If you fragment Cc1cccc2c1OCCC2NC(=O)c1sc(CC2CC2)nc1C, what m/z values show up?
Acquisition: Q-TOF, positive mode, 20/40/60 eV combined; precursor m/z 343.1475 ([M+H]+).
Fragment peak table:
112.022 15
113.029 9
119.086 6
127.033 13
139.009 7
147.081 6
154.069 7
155.028 44
156.035 29
180.048 6
197.075 100
343.149 79
